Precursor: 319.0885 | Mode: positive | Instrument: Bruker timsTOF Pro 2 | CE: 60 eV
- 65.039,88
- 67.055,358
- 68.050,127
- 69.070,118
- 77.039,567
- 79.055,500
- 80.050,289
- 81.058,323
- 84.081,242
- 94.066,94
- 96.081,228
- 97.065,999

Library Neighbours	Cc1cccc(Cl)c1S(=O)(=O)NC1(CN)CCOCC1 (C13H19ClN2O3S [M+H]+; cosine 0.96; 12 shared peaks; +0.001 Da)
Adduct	[M+H]+
Candidate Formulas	C10H14N4O8 (+0.2 ppm), C13H19ClN2O3S (+2.3 ppm), C11H21ClF2N2S2 (+3.0 ppm), C12H24Cl2O3S (-3.5 ppm), C15H20Cl2O3 (+7.1 ppm); 77 CHNOPSFCl formulas within 10 ppm
Formula	C13H19ClN2O3S
Precursor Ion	C13H20ClN2O3S+
Smiles	Cc1ccc(Cl)c(S(=O)(=O)NC2(CN)CCOCC2)c1
Name	N-[4-(aminomethyl)oxan-4-yl]-2-chloro-5-methylbenzene-1-sulfonamide
